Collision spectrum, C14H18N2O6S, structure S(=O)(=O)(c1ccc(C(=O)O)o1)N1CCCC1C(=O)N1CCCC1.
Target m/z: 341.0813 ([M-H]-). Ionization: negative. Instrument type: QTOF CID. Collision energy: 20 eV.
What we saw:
HIGH (> 30 %): 226.0181 [C9H8NO4S-] / 233.1300 / 297.0918 [C13H17N2O4S-]. MID (5–30 %): 63.9629 [O2S-] / 227.0831 / 253.1005 [C12H17N2O2S-]. LOW (≤ 5 %): 130.9796 [C4H3O3S-] / 136.0749 / 159.0474 / 162.0549 / 164.0729 / 231.0802 [C9H15N2O3S-].
Ion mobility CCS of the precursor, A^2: 176.5
